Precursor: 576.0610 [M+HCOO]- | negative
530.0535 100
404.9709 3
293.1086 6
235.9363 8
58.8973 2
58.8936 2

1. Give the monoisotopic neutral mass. 531.0631
2. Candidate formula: C21H21F3IN3O2
3. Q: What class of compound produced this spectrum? Benzenoids > Benzene and substituted derivatives > Benzoic acids and derivatives
4. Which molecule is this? Cobimetinib
5. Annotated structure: O=C(c1ccc(F)c(F)c1Nc1ccc(I)cc1F)N1CC(O)(C2CCCCN2)C1
6. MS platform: Orbitrap ID-X
7. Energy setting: 15% (normalized)
